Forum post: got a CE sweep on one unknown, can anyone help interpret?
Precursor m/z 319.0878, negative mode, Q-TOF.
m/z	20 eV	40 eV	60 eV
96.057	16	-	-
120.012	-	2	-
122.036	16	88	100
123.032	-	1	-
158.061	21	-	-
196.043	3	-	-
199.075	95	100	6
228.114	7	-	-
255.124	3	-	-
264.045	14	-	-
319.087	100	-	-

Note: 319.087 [C14H15N4O3S-] is the top peak at low CE, replaced by 122.036 [C5H4N3O-] once the energy is high.
Adduct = [M-H]-
Fragments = 264.045 C11H10N3O3S-; 122.036 C5H4N3O-; 96.057 C4H6N3-
Formula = C14H16N4O3S
Smiles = Cc1c[nH]nc1NC(=O)c1cccc(S(=O)(=O)NC2CC2)c1
Name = 3-(cyclopropylsulfamoyl)-N-(4-methyl-1H-pyrazol-3-yl)benzamide
